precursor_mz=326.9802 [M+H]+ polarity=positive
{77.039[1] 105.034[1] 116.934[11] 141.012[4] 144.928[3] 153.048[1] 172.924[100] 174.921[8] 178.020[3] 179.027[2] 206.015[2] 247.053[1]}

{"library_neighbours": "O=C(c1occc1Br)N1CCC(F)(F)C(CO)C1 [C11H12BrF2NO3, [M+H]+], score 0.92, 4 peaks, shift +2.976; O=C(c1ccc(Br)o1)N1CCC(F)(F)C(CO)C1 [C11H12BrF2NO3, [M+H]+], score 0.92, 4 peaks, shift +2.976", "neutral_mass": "325.9725", "formula": "C12H11BrN2O2S", "fragments": "172.924 C5H2BrO2+, 141.012 C5H5N2OS+, 116.934 C3H2Br+", "groups": "amide, furan, thiazole, aryl bromide", "smiles": "Cc1csc(N(C(=O)c2ccc(Br)o2)C2CC2)n1", "instrument": "Bruker timsTOF Pro 2", "collision_energy": "40 eV", "ccs": "159.8"}
